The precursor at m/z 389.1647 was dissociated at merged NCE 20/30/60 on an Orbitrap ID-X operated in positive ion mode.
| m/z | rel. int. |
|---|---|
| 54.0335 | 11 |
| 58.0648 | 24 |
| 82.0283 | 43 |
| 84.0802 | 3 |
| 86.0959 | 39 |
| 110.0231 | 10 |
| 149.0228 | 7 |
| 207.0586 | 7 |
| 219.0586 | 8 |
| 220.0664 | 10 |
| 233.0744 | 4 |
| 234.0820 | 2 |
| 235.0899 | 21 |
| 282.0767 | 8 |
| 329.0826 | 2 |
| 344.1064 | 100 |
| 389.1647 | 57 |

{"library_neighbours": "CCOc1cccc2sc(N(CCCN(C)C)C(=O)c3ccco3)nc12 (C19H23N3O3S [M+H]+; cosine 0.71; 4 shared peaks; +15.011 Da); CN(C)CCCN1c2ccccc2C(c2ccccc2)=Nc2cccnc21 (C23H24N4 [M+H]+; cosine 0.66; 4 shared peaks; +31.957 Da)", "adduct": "[M+H]+", "formula": "C19H24N4O3S", "fragments": "344.1064 C17H18N3O3S+; 235.0899 C12H15N2OS+; 220.0664 C11H12N2OS+; 110.0231 C5H4NO2+; 86.0959 C5H12N+; 82.0283 C4H4NO+; 58.0648 C3H8N+; 54.0335 C3H4N+", "groups": "amide; methoxy; tertiary amine; benzene ring; thiazole", "smiles": "COc1ccc(C)c2sc(N(CCCN(C)C)C(=O)c3cc(C)no3)nc12"}
